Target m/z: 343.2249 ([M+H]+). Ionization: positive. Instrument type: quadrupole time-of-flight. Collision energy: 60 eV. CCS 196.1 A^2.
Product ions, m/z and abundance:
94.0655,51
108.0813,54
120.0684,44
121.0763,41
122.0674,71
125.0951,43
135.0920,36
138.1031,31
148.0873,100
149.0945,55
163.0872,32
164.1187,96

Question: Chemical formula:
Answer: C18H26N6O
Question: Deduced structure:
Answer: CC(C)c1nnc2n1CC(NC(=O)c1cnc(C(C)(C)C)nc1)CC2
Question: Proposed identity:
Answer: 2-tert-butyl-N-[3-(propan-2-yl)-5H,6H,7H,8H-[1,2,4]triazolo[4,3-a]pyridin-6-yl]pyrimidine-5-carboxamide
